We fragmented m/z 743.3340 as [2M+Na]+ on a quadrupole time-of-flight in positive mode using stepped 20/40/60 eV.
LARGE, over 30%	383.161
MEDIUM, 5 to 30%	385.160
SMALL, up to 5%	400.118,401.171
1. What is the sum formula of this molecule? C19H25ClN4O
2. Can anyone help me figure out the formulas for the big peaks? 383.161 C19H25ClN4NaO+
